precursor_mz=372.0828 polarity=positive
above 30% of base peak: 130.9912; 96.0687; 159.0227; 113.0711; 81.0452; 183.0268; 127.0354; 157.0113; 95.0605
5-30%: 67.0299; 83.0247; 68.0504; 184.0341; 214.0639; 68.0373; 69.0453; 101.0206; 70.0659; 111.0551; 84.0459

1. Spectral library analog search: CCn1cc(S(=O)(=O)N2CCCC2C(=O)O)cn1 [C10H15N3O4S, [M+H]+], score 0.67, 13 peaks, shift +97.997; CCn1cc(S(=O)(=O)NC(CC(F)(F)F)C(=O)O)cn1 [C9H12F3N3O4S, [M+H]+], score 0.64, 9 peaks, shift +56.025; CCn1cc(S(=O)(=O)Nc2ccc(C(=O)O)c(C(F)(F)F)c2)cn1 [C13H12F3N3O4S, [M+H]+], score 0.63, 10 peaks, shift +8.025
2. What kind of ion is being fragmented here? [M+H]+
3. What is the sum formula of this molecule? C15H15F2N3O4S
4. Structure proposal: CCn1cc(S(=O)(=O)N2CC3Oc4c(F)ccc(F)c4OC3C2)cn1
5. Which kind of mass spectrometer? Bruker timsTOF Pro 2
6. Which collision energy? 60 eV
7. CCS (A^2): 174.1
